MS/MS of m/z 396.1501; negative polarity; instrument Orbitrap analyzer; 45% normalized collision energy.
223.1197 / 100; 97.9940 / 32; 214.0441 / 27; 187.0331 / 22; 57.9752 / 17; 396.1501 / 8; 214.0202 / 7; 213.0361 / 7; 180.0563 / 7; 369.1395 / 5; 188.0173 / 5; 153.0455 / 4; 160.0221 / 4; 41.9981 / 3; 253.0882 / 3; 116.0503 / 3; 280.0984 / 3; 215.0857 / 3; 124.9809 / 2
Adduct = [M-H]-
Formula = C20H23N5O2S
Neutral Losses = CHN (hydrogen cyanide) to 369.1395
Diagnostic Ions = 41.9981 = cyanate
Smiles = CN(C)C(=O)N1CCC(C(=O)Nc2ncc(Cc3ccc(C#N)cc3)s2)CC1
